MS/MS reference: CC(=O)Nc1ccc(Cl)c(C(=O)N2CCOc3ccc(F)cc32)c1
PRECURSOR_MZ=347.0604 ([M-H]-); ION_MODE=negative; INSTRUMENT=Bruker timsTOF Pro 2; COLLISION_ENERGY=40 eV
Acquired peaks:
[111.025,0.04] C6H4FO-
[126.010,0.12] C6H5ClN-
[136.020,0.05]
[152.015,0.18] C7H3FNO2-
[152.052,0.14] C8H7FNO-
[158.049,0.16] C9H6N2O-
[167.014,1.00]
[168.021,0.41] C8H7ClNO-
[185.035,0.05] C10H5N2O2-
[213.046,0.07]
[218.017,0.08] C12H6ClFN-
[236.028,0.08] C12H8ClFNO-
[242.052,0.10]
[243.057,0.07] C13H8FN2O2-
[268.065,0.07] C15H9FN2O2-
[269.074,0.36] C15H10FN2O2-
[285.070,0.06] C15H10FN2O3-
[305.050,0.14] C15H11ClFN2O2-
[311.083,0.08] C17H12FN2O3-
[347.061,0.36] C17H13ClFN2O3-
Collision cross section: 177.0
